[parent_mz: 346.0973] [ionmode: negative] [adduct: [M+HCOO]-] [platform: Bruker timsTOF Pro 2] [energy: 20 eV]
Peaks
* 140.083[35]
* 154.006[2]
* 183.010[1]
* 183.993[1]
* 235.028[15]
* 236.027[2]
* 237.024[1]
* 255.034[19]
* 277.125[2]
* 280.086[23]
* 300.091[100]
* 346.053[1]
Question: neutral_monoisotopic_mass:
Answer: 301.0993
Question: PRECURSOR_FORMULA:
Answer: C14H18ClFN3O4-
Question: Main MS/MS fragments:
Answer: 300.091 C13H16ClFN3O2-; 280.086 C13H15ClN3O2-; 235.028 C11H8ClN2O2-; 140.083 C6H10N3O-
Question: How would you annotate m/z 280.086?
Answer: C13H15ClN3O2-
Question: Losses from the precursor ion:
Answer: CH2O2 (formic acid from the adduct) to 300.091
Question: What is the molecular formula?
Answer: C13H17ClFN3O2
Question: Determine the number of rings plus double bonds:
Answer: 6
Question: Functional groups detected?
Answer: amide, urea, benzene ring, aryl fluoride, aryl chloride
Question: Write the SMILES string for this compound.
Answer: C(=O)(C(C)NC(=O)NCc1ccc(Cl)cc1F)N(C)C
